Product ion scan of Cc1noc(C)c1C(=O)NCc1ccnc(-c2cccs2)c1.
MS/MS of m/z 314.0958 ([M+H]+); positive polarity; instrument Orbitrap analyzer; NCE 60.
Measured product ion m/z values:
82.029   363; 161.029   126; 162.037   406; 174.037   131; 175.045   1000; 189.048   778; 190.056   678; 217.043   575
